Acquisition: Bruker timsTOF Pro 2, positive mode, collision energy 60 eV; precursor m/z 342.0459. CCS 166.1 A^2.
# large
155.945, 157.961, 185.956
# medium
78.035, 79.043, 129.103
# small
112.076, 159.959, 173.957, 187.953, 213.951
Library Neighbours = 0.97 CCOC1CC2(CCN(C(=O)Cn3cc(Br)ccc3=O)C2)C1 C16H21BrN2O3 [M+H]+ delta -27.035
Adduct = [M+H]+
Neutral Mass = 341.0375
Formula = C13H16BrN3O3
Groups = amide; secondary amine; pyridine; morpholine; pyrrolidine; aryl bromide
Smiles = Brc1ccc(=O)n(CC(=O)N2CCOC3CNCC32)c1
